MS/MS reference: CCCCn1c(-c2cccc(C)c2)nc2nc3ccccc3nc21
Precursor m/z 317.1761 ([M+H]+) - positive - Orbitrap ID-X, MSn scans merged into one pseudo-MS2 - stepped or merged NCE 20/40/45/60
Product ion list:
m/z: 90.0337 | I: 4
m/z: 117.0446 | I: 22
m/z: 118.0650 | I: 21
m/z: 128.0493 | I: 3
m/z: 144.0555 | I: 30
m/z: 145.0759 | I: 3
m/z: 157.0759 | I: 3
m/z: 173.1073 | I: 14
m/z: 223.1230 | I: 12
m/z: 261.1134 | I: 100 | ion: C16H13N4+
m/z: 317.1758 | I: 33 | ion: C20H21N4+
